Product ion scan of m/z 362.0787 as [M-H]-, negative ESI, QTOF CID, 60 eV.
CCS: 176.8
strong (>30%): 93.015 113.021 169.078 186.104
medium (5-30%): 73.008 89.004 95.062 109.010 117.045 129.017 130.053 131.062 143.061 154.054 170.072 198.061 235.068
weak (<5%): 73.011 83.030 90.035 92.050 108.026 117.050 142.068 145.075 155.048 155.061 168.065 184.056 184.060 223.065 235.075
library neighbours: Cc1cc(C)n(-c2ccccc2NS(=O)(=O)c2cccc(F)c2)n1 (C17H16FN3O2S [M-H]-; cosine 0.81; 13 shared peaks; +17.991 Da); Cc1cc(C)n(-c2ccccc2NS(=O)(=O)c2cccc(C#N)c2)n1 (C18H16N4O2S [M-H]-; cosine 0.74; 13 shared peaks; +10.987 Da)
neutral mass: 363.0853
formula: C17H15F2N3O2S
fragments: 170.072 C10H8N3-, 154.054 C10H6N2-, 113.021 C6H3F2-, 92.050 C6H6N-, 73.008 C6H-
smiles: Cc1cc(C)n(-c2ccccc2NS(=O)(=O)c2cc(F)ccc2F)n1
